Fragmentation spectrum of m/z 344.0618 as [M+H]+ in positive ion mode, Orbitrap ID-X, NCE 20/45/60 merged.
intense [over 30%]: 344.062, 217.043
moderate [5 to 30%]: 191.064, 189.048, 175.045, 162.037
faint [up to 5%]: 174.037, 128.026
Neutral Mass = 343.0546
Candidate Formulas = C17H14ClN3OS (-0.3 ppm), C10H5F4N9O (-2.3 ppm), C20H7F2N3O (-3.5 ppm); 48 CHNOPSFCl formulas within 5 ppm
Formula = C17H14ClN3OS
Fragments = 217.043 C11H9N2OS+; 191.064 C10H11N2S+; 189.048 C10H9N2S+; 175.045 C10H9NS+; 162.037 C9H8NS+
Rdbe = 12
Smiles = O=C(NCc1ccnc(-c2cccs2)c1)Nc1ccccc1Cl
